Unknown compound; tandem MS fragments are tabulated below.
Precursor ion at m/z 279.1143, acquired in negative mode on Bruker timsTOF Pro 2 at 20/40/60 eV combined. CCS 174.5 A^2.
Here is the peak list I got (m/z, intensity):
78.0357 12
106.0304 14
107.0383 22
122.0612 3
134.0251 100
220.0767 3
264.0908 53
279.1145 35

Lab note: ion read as [M-H]-, so M = 279.1143 + 1.0073 = 280.1216 Da.
We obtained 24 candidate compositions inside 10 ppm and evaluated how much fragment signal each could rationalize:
C9H18ClFN6O +0.4 ppm, 93%
C17H16N2O2 +1.4 ppm, 100%
C14H17FN2O3 -2.7 ppm, 99%
Most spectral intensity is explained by C17H16N2O2; it sits at +1.4 ppm with RDBE 11.
Explaining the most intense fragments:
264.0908 C16H12N2O2-, loss of a methyl radical (CH3)
134.0251 C7H4NO2-, loss of C10H11N
107.0383 C6H5NO-, loss of C11H10NO
106.0304 C6H4NO-, loss of C11H11NO
78.0357 C5H4N-, loss of C12H11NO2
Interpreted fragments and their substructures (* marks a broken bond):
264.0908 *Oc1ccc(NC(=O)CNc2cccc(C#C)c2)cc1
134.0251 *Oc1ccc(NC(*)=O)cc1
107.0383 *Nc1ccc(O*)cc1
106.0304 *Nc1ccc(O*)cc1
Annotation: C#Cc1cccc(NCC(=O)Nc2ccc(OC)cc2)c1, C17H16N2O2
